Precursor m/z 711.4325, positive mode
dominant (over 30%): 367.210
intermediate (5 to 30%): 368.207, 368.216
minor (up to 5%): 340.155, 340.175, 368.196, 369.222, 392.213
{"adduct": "[2M+Na]+", "formula": "C19H28N4O2", "instrument": "Bruker timsTOF Pro 2", "collision_energy": "20 eV", "ccs": "270.1"}
